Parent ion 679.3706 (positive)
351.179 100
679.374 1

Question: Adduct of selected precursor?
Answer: [2M+Na]+
Question: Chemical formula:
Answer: C18H24N4O2
Question: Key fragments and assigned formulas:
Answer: 351.179 C18H24N4NaO2+
Question: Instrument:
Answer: Bruker timsTOF Pro 2
Question: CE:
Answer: 20 eV
Question: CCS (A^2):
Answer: 268.7
